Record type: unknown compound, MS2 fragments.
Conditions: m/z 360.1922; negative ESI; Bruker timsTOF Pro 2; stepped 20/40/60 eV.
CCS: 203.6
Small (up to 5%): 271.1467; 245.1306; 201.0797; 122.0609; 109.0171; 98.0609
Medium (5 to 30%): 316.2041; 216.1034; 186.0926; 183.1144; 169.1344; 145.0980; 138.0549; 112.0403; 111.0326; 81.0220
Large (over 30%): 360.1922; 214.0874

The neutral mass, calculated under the [M-H]- assumption, is 360.1922 + 1.0073 = 361.1995 Da.
At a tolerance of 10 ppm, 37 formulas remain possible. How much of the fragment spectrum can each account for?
C19H27N3O4 -1.9 ppm, 96%
C10H29FN7O4P -2.2 ppm, 85%
C12H24FN9O3 +2.4 ppm, 93%
C12H27N9O2S -3.8 ppm, 93%
C15H23N9O2 +5.6 ppm, 89%
Fragment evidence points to C19H27N3O4; deviation -1.9 ppm, 8 rings plus double bonds.
Observed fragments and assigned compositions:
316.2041 C18H26N3O2-, loss of carbon dioxide (CO2)
216.1034 C13H14NO2-, loss of C6H12N2O2
214.0874 C13H12NO2-, loss of C6H14N2O2
183.1144 C9H15N2O2-, loss of C10H11NO2
145.0980 C6H13N2O2-, loss of C13H13NO2
Substructures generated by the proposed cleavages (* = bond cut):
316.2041 *CN(CCN(C)C)C(=O)C1CC(=O)N(Cc2ccc(C)cc2)C1
216.1034 *C(=O)C1CC(=O)N(Cc2ccc(C)cc2)C1
214.0874 *C(=O)C1CC(=O)N(Cc2ccc(C)cc2)C1
145.0980 *N(CCN(C)C)CC(=O)O
Matched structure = 2-{N-[2-(dimethylamino)ethyl]-1-{1-[(4-methylphenyl)methyl]-5-oxopyrrolidin-3-yl}formamido}acetic acid, C19H27N3O4, Cc1ccc(CN2CC(C(=O)N(CCN(C)C)CC(=O)O)CC2=O)cc1
